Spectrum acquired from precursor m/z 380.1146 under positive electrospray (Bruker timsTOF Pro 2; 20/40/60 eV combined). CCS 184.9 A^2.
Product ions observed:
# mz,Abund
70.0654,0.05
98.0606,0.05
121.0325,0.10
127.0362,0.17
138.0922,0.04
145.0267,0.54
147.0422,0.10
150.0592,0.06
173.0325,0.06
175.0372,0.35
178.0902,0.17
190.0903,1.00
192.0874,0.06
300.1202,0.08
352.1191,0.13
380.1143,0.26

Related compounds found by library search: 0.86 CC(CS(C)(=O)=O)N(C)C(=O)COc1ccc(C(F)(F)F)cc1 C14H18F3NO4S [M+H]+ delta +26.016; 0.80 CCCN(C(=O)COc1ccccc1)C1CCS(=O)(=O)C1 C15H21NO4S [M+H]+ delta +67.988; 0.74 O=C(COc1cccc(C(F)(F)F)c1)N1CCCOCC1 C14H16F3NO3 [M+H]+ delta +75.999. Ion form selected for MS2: [M+H]+. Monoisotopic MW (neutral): 379.1065. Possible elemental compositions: C16H20F3NO4S (+2.1 ppm), C10H25N3O8S2 (-2.6 ppm), C10H19F2N3O10 (+9.2 ppm); 124 CHNOPSFCl formulas within 10 ppm. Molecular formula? C16H20F3NO4S. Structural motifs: amide; sulfone; benzene ring; trifluoromethyl. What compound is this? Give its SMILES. N(C(=O)COc1ccc(C(F)(F)F)cc1)(C(C)CS(C)(=O)=O)C1CC1.
